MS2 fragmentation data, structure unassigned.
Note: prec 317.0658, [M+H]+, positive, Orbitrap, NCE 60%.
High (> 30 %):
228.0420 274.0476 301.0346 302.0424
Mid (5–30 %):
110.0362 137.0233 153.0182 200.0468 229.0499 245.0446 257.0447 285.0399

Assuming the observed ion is [M+H]+, M is 317.0658 - 1.0073 = 316.0585 Da.
5 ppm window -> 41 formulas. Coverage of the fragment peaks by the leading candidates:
C16H12O7 +0.7 ppm, 100%
C7H14F2N6O2S2 -0.8 ppm, 82%
C14H14F2O4S +1.4 ppm, 85%
C9H12N6O5S -1.5 ppm, 82%
With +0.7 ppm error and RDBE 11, C16H12O7 fits the fragments better than the alternatives.
Assigned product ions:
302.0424 C15H10O7+, loss of a methyl radical (CH3)
301.0346 C15H9O7+, loss of CH4
285.0399 C15H9O6+, loss of methanol (CH4O)
274.0476 C14H10O6+, loss of C2H3O
257.0447 C14H9O5+, loss of C2H4O2
153.0182 C7H5O4+, loss of C9H8O3; flavonoid A-ring RDA ion (1,3A+)
110.0362 C6H6O2+, loss of C10H7O5
Metabolite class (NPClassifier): Shikimates and Phenylpropanoids; Flavonoids; Flavonols
Natural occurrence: Rhododendron luteum, Rhododendron dauricum, Carya illinoinensis, among others
Answer: Azaleatin; C16H12O7; COc1cc(O)cc2oc(-c3ccc(O)c(O)c3)c(O)c(=O)c12
